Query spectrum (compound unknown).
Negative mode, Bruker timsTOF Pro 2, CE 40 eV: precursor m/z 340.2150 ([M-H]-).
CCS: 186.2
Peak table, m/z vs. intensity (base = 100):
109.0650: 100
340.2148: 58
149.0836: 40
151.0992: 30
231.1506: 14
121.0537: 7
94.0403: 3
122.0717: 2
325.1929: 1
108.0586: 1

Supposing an [M-H]- ion, M works out to 340.2150 + 1.0073 = 341.2223 Da.
At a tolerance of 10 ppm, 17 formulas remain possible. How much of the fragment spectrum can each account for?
C16H28FN5O2 -1.3 ppm, 100%
C19H27N5O +2.1 ppm, 100%
C17H32N3O2P -2.7 ppm, 100%
C18H32ClN3O -3.3 ppm, 93%
C16H31N5OS -7.8 ppm, 100%
Coverage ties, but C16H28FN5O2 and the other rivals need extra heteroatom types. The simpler C19H27N5O is right (+2.1 ppm; RDBE 9).
Interpretation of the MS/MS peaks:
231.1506 C14H19N2O-, loss of C5H7N3
151.0992 C7H11N4-, loss of C12H15NO
149.0836 C7H9N4-, loss of C12H17NO
121.0537 C5H5N4-, loss of C14H21NO
109.0650 C7H9O-, loss of C12H17N5
Give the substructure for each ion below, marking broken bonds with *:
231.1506 *N1CCN(C(=O)C(C)(C)c2ccccc2)CC1
121.0537 *N(*)Cc1n[nH]c(CC)n1
The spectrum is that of 1-{4-[(5-ethyl-1H-1,2,4-triazol-3-yl)methyl]piperazin-1-yl}-2-methyl-2-phenylpropan-1-one, C19H27N5O, SMILES CCc1nc(CN2CCN(C(=O)C(C)(C)c3ccccc3)CC2)n[nH]1.
